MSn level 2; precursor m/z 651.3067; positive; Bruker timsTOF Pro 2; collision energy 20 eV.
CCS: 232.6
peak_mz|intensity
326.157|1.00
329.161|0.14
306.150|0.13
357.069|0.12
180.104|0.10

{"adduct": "[2M+H]+", "neutral_mass": "325.1489", "formula": "C17H21F2NO3", "smiles": "C1CC(F)(F)CCC1C(=O)N(CCc1ccccc1)CC(=O)O"}
